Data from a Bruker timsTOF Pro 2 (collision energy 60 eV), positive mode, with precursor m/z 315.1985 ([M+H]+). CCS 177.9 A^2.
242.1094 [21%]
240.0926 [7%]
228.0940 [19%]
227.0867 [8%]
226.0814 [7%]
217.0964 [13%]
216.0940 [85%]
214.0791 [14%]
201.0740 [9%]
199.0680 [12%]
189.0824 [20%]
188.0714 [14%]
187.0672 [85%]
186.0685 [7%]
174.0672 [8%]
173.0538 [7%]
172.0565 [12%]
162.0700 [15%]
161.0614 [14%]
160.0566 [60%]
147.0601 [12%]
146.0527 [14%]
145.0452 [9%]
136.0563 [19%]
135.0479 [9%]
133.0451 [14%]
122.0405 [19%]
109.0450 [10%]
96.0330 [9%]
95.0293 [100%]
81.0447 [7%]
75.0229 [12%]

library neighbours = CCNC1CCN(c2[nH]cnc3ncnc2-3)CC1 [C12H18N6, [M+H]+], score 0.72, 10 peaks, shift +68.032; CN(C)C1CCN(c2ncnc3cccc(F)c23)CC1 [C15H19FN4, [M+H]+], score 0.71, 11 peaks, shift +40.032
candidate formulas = C18H23FN4 (+1.7 ppm), C12H25F3N4O2 (-5.5 ppm), C20H26O3 (+9.6 ppm); 19 CHNOPSFCl formulas within 10 ppm
formula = C18H23FN4
smiles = CCNC1CCN(c2nnc(-c3cccc(F)c3)cc2C)CC1
